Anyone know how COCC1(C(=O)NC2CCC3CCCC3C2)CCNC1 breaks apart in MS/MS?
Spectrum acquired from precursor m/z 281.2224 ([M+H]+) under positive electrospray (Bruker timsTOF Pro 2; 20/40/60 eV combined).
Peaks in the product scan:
81.0704:8 82.0662:5 83.0497:7 98.0604:11 110.0605:35 113.0600:3 141.1026:3 142.0871:4 152.1438:8 220.1703:7 249.1966:5 281.2234:100
